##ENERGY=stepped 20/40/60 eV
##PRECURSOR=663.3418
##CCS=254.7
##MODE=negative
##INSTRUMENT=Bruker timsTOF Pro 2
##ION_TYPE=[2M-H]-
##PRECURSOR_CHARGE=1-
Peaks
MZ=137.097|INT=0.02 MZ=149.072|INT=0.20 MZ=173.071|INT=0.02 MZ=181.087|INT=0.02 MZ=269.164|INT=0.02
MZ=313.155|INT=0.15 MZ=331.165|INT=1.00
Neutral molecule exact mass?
332.1736
Best-fit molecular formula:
C18H24N2O4
Inferred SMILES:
CNC(=O)c1ccccc1NC(=O)CC1(CC(=O)O)CCCCC1
What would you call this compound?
2-[1-({[2-(methylcarbamoyl)phenyl]carbamoyl}methyl)cyclohexyl]acetic acid
